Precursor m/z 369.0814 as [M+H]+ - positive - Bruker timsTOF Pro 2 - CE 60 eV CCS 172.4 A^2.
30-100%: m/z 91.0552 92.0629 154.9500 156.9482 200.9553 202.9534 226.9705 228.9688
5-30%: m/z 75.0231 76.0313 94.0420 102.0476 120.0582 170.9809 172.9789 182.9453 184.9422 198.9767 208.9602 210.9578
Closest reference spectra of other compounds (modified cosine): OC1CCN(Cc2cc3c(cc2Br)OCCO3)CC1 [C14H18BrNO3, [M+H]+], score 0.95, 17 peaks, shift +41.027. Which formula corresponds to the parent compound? C16H21BrN2O3. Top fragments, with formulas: 226.9705 C9H8BrO2+; 200.9553 C7H6BrO2+; 154.9500 C6H4Br+; 92.0629 C7H8+; 91.0552 C7H7+. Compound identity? 1-{4-[(7-bromo-2,3-dihydro-1,4-benzodioxin-6-yl)methyl]-1,4-diazepan-1-yl}ethan-1-one. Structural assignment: CC(=O)N1CCCN(Cc2cc3c(cc2Br)OCCO3)CC1.
